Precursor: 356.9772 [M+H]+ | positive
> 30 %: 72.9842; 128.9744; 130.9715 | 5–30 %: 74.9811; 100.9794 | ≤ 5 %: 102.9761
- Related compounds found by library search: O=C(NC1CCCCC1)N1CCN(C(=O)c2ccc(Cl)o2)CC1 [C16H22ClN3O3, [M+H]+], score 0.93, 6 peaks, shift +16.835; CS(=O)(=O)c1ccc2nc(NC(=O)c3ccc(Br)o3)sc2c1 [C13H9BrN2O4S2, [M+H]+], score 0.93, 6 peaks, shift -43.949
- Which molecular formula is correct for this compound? C13H9ClN2O4S2
- Give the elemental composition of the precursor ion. C13H10ClN2O4S2+
- Proposed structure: CS(=O)(=O)c1ccc2nc(NC(=O)c3ccc(Cl)o3)sc2c1
- Instrument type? Bruker timsTOF Pro 2
- Energy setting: 60 eV
- CCS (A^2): 182.6
